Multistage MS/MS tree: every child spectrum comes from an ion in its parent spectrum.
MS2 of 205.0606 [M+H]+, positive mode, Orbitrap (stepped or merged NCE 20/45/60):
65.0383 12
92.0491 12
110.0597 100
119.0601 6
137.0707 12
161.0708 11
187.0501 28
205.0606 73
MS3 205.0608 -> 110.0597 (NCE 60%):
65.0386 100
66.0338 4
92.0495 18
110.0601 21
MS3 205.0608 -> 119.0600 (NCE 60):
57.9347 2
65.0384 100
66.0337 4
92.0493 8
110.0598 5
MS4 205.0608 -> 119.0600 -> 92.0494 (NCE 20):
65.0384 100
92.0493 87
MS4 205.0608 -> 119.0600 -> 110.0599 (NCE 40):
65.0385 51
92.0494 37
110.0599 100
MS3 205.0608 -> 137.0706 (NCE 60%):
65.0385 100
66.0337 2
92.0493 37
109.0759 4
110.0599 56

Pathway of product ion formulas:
C10H9N2O3+ -(C3H2O3)-> C7H7N2+ -(CHN)-> C6H6N+
Which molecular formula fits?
C10H8N2O3
Identify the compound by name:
9-METHYL-4-OXO-4H-PYRIDO[1,2-A]PYRIMIDINE-3-CARBOXYLIC ACID
Resolved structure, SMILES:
Cc1cccn2c(=O)c(C(=O)O)cnc12
